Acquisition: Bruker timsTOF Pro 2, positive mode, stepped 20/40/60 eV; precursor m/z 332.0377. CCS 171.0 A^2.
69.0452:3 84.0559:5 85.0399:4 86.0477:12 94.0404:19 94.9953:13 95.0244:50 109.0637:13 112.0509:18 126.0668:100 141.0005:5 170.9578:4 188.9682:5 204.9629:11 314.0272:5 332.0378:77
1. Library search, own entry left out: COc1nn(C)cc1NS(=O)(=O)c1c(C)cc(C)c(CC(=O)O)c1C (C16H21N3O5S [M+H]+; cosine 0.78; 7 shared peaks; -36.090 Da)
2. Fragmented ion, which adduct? [M+H]+
3. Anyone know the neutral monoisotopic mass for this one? 331.0297
4. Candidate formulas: C8H14FN3O6S2 (-1.2 ppm), C11H13N3O5S2 (+2.3 ppm), C14H9F4NO2S (+4.3 ppm), C14H7ClFN5O2 (+9.6 ppm); 90 CHNOPSFCl formulas within 10 ppm
5. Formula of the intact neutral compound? C11H13N3O5S2
6. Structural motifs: carboxylic acid; methoxy; sulfonamide; thiophene; pyrazole
7. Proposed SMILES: COc1nn(C)cc1NS(=O)(=O)c1cc(C)c(C(=O)O)s1
